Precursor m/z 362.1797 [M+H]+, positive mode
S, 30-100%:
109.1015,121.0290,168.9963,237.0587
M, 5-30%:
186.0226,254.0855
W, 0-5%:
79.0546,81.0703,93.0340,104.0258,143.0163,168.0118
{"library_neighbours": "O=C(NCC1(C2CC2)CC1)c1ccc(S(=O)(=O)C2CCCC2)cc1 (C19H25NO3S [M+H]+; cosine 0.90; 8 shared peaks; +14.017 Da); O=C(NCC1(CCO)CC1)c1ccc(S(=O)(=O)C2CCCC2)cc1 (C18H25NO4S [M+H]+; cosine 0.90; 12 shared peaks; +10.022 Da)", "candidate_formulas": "C17H28FNO4S (+0.3 ppm), C20H27NO3S (+3.5 ppm), C20H24FNO4 (+9.7 ppm), C11H29Cl2N7O2 (-9.8 ppm); 52 CHNOPSFCl formulas within 10 ppm", "formula": "C20H27NO3S", "rdbe": "8", "smiles": "O=C(NCC1(C2CC2)CCC1)c1ccc(S(=O)(=O)C2CCCC2)cc1", "instrument": "Bruker timsTOF Pro 2", "collision_energy": "40 eV", "ccs": "196.5"}
